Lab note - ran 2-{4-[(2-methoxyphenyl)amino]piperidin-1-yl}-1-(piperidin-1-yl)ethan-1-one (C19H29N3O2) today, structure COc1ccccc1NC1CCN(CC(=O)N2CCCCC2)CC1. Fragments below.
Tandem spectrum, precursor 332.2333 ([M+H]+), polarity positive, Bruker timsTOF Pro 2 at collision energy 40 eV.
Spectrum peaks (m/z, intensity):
219.1501=3 = C13H19N2O+
209.1657=10 = C12H21N2O+
176.1075=49 = C11H14NO+
161.0840=9 = C10H11NO+
155.1185=6 = C8H15N2O+
144.0812=2 = C10H10N+
124.0759=8 = C7H10NO+
98.0966=92 = C6H12N+
96.0810=100 = C6H10N+
84.0805=6 = C5H10N+
70.0652=3 = C4H8N+
